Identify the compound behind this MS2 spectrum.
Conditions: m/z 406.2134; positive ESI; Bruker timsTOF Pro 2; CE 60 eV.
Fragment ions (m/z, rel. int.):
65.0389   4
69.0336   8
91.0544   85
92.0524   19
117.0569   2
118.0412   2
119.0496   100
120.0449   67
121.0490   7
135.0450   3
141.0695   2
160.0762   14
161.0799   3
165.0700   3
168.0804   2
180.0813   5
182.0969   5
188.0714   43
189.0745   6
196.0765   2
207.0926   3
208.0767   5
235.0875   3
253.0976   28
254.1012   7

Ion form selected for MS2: [M+H]+
Predicted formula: C24H27N3O3
Putative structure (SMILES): O=C(NCc1cccc(C(=O)N2CCCCC2)c1)c1cccc(NC(=O)C2CC2)c1
Name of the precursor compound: 3-cyclopropaneamido-N-{[3-(piperidine-1-carbonyl)phenyl]methyl}benzamide
